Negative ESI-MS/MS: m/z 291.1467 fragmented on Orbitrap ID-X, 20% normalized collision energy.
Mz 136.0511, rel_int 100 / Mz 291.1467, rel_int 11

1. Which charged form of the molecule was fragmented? [M-H]-
2. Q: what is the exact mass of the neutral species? 292.1535
3. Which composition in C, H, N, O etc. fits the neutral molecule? C14H20N4O3
4. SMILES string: CC1(C)CC(NC(=O)Nc2ccc(C(N)=O)nc2)CCO1
